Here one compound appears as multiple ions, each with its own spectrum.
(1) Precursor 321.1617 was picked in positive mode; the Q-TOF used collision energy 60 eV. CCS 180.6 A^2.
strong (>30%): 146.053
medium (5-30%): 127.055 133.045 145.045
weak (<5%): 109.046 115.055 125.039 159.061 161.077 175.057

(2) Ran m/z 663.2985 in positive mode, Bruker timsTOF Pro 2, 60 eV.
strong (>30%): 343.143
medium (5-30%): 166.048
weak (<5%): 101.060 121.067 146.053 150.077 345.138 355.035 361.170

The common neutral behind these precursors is 320.1544 from 321.1617 as [M+H]+, 320.1546 from 663.2985 as [2M+Na]+.
formula	C17H21FN2O3
fragments	from the [M+H]+ precursor, 159.061 C11H8F+; 146.053 C10H7F+; 145.045 C10H6F+; 133.045 C9H6F+; 109.046 C7H6F+
smiles	COC(=O)CCCNC(=O)N1CC=C(c2ccc(F)cc2)CC1
